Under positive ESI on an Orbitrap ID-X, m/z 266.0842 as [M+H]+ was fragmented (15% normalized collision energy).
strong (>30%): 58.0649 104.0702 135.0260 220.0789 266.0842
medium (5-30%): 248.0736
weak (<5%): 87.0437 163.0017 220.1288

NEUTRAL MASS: 265.0773
PRECURSOR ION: C13H16NO3S+
FRAGMENTS: 220.0789 C12H14NOS+; 135.0260 C8H7S+; 104.0702 C4H10NO2+
NEUTRAL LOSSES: CH2O2 (formic acid (or H2O + CO)) to 220.0789
FORMULA: C13H15NO3S
RDBE: 7
SMILES: CC(C)(NC(=O)C1CSc2ccccc21)C(=O)O
